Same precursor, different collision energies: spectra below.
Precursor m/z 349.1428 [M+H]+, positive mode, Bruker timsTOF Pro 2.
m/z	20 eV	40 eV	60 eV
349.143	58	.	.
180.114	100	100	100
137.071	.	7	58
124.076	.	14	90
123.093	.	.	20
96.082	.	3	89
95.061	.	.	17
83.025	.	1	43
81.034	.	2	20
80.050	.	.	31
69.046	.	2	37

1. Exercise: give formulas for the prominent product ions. 180.114 C9H14N3O+; 137.071 C7H9N2O+; 124.076 C7H10NO+; 123.093 C7H11N2+; 96.082 C6H10N+; 95.061 C5H7N2+; 83.025 C3H3N2O+; 81.034 C5H5O+
2. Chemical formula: C17H21ClN4O2
3. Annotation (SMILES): Cc1noc(C2CCCN(CCC(=O)Nc3ccc(Cl)cc3)C2)n1
